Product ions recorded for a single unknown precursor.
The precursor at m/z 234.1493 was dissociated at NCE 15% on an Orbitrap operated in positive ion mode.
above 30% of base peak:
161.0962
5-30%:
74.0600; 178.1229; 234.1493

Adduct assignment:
[M+H]+
Molecular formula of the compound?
C14H19NO2
Name:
8-M-PDOT
Please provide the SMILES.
C1CC(NC(=O)CC)Cc2c1cccc2OC
